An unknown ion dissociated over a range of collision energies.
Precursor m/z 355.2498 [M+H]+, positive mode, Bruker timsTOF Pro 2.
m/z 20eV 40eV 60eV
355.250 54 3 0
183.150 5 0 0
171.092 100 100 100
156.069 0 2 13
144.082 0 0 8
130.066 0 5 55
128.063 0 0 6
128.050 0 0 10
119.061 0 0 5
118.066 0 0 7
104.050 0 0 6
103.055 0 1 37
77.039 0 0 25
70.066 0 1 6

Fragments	171.092 C11H11N2+, 156.069 C10H8N2+, 77.039 C6H5+
Formula	C21H30N4O
Smiles	c1cccc(-n2cc(CNC3CCN(CC4CCCO4)CC3)c(C)n2)c1
Name	N-[(3-methyl-1-phenyl-1H-pyrazol-4-yl)methyl]-1-[(oxolan-2-yl)methyl]piperidin-4-amine
